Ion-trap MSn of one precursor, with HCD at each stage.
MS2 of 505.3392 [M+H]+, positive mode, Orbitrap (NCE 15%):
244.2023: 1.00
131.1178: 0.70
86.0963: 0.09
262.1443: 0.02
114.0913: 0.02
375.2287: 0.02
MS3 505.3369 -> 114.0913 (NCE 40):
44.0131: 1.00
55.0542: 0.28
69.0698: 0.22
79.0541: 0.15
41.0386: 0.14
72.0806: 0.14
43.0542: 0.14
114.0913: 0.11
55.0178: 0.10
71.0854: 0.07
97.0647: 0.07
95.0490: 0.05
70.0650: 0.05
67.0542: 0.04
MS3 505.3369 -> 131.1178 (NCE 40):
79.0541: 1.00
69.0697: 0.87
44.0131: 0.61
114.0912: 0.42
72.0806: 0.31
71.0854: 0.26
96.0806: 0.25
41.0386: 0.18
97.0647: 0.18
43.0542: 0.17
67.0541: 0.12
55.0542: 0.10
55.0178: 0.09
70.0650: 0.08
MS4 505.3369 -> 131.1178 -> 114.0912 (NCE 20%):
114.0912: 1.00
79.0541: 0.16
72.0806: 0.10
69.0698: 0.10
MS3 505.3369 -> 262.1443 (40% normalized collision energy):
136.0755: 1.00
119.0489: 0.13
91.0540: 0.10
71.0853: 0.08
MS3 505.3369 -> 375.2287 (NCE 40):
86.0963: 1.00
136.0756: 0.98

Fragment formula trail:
C27H45N4O5+ -(C21H33N3O4)-> C6H12NO+
C27H45N4O5+ -(C21H30N2O4)-> C6H15N2O+ -(H3N)-> C6H12NO+
C27H45N4O5+ -(C12H25N3O2)-> C15H20NO3+
C27H45N4O5+ -(C6H14N2O)-> C21H31N2O4+
Formula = C27H44N4O5
Smiles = CCCCCC(=O)NC(Cc1ccc(O)cc1)C(=O)NC(C(=O)NCCCCCC(N)=O)C(C)CC
Name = dihexa
